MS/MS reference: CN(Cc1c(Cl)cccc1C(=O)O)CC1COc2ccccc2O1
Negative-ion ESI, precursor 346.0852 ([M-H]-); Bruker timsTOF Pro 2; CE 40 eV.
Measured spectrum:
strong (>30%): 108.0216 109.0294 [C6H5O2-]
weak (<5%): 135.0448 [C8H7O2-]
